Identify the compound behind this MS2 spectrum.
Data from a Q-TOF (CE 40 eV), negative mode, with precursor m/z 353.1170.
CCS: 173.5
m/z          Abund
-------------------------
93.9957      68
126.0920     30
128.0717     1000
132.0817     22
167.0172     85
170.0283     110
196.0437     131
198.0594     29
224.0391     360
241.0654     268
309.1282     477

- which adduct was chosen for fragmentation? [M-H]-
- Give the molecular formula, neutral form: C16H22N2O5S
- What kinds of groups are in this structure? carboxylic acid, amide, sulfonamide, benzene ring, piperidine
- What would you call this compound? 1-{3-[4-(methylsulfamoyl)phenyl]propanoyl}piperidine-3-carboxylic acid
- Propose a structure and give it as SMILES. CNS(=O)(=O)c1ccc(CCC(=O)N2CCCC(C(=O)O)C2)cc1
